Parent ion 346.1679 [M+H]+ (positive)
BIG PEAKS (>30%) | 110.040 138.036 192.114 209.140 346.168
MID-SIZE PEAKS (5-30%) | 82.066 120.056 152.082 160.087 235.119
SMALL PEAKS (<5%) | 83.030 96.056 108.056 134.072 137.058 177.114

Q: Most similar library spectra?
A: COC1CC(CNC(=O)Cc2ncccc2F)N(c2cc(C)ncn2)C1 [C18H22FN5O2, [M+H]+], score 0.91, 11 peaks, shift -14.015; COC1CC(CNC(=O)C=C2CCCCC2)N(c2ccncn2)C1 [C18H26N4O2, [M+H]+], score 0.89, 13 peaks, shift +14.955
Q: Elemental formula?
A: C17H20FN5O2
Q: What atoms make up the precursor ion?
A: C17H21FN5O2+
Q: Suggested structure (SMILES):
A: COC1CC(CNC(=O)Cc2ncccc2F)N(c2ccncn2)C1
Q: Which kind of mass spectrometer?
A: Bruker timsTOF Pro 2
Q: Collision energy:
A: 20/40/60 eV combined
Q: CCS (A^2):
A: 180.5
